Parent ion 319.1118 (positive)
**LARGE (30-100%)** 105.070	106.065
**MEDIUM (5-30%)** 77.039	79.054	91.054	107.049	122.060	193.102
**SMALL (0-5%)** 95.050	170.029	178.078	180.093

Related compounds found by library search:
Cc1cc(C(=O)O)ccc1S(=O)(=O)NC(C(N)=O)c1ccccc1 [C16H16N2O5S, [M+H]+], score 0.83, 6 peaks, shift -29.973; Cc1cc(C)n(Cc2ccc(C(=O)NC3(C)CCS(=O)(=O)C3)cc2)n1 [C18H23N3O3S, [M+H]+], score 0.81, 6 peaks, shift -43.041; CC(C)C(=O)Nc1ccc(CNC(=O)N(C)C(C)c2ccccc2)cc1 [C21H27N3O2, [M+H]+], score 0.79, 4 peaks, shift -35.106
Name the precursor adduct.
[M+H]+
Mass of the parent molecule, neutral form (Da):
318.1038
Elemental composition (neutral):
C16H18N2O3S
Major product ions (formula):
106.065 C7H8N+, 105.070 C8H9+, 91.054 C7H7+, 79.054 C6H7+, 77.039 C6H5+
Structure, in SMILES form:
Cc1ccccc1CC(=O)NCc1ccc(S(N)(=O)=O)cc1
MS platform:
Bruker timsTOF Pro 2
Collision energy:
40 eV
CCS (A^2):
181.4
